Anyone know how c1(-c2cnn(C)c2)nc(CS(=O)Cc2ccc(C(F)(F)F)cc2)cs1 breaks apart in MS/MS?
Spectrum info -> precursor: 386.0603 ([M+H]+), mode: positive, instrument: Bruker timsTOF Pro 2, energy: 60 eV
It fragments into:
MZ, norm. int.
70.9951, 30
108.0560, 100
164.0279, 13
178.0435, 9
179.0516, 88
Collision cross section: 172.4
